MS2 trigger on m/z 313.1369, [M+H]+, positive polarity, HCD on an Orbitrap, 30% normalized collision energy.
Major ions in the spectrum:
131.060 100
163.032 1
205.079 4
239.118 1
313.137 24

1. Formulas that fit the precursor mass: C18H20N2OS (0.0 ppm), C10H16N8O4 (+0.6 ppm), C8H18F2N8OS (+1.2 ppm), C15H21FN2O2S (-3.7 ppm), C11H17FN8S (+4.9 ppm); 18 CHNOPSFCl formulas within 5 ppm
2. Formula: C18H20N2OS
3. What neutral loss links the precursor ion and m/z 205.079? C7H8O
4. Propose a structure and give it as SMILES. C(CCOc1cccc(C)c1)SCc1nc2ccccc2[nH]1
